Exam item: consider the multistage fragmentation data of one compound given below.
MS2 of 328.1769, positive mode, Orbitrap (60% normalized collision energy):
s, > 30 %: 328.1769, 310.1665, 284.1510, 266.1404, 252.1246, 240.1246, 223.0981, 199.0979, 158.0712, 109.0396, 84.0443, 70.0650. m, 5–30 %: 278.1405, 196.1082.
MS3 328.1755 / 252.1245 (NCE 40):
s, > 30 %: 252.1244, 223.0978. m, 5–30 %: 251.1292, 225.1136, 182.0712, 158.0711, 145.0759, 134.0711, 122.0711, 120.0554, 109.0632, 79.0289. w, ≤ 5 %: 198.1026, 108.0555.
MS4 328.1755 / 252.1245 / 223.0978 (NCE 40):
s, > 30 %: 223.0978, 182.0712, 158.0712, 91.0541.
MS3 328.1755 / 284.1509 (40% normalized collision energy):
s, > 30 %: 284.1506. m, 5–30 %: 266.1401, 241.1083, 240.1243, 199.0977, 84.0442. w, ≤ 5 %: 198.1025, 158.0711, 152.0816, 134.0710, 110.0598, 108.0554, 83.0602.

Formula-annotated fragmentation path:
C17H22N5O2+, minus C3H8O2 gives C14H14N5+, minus CH3N gives C13H11N4+
C17H22N5O2+, minus C2H4O gives C15H18N5O+
Question: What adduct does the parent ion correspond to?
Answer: [M+H]+
Question: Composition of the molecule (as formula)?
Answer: C17H21N5O2
Question: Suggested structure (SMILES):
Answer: Cc1cccc(-c2nc3nc(C)cc(N(CCO)CCO)n3n2)c1
Question: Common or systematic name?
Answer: 2-[(2-HYDROXYETHYL)[5-METHYL-2-(3-METHYLPHENYL)-[1,2,4]TRIAZOLO[1,5-A]PYRIMIDIN-7-YL]AMINO]ETHAN-1-OL
